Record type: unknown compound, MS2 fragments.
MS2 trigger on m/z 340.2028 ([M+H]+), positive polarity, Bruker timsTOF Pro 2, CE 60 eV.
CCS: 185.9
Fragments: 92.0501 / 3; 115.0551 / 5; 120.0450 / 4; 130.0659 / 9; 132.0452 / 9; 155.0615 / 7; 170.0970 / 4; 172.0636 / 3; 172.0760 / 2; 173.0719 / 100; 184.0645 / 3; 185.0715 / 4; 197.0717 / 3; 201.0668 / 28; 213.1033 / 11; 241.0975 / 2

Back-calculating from [M+H]+, 340.2028 - 1.0073 yields a neutral mass of 339.1955 Da.
Within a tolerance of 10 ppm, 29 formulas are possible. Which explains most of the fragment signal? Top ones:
C11H27FN7O2P +2.2 ppm, 72%
C20H25N3O2 +2.5 ppm, 100%
C15H26ClN7 +5.0 ppm, 91%
C13H22FN9O +7.0 ppm, 87%
best_formula=C20H25N3O2 ppm_error=+2.5 rdbe=10
My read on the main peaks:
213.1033 C13H13N2O+, loss of C7H13NO
201.0668 C11H9N2O2+, loss of C9H17N
185.0715 C11H9N2O+, loss of C9H17NO
173.0719 C10H9N2O+, loss of C10H17NO
155.0615 C10H7N2+, loss of C10H19NO2
Substructures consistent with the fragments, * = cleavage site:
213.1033 *CCc1nc2ccccc2c(=O)n1C1CC1
201.0668 *C(=O)CCc1nc2ccccc2c(=O)n1*
185.0715 *c1nc2ccccc2c(=O)n1C1CC1
173.0719 *CCc1nc2ccccc2c(=O)n1*
Final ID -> CCN(CC1CC1)C(=O)CCc1nc2ccccc2c(=O)n1C1CC1 | C20H25N3O2
